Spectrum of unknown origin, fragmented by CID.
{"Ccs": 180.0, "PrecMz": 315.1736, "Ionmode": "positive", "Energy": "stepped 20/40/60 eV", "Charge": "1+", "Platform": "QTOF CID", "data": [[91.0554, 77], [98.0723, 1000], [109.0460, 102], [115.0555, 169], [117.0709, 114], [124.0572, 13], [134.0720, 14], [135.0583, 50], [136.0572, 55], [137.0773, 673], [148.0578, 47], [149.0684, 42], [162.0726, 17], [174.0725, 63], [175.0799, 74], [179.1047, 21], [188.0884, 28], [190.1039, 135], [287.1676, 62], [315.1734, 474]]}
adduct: [M+H]+
formula: C16H19FN6
smiles: Cc1nc(C)n(Cc2cn(C(C)c3ccc(F)cc3C)nn2)n1
